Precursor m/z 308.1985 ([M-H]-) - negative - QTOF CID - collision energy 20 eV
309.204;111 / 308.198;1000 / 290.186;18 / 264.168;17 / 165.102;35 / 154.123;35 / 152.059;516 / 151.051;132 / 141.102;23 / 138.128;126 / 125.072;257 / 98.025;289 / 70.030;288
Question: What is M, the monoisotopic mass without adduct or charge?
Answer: 309.2052
Question: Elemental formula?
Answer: C16H27N3O3
Question: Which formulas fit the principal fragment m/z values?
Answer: 152.059 C7H8N2O2-, 98.025 C4H4NO2-, 70.030 C3H4NO-
Question: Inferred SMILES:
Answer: CCc1noc(C)c1NC(=O)N(CC(C)O)C1CCCCC1
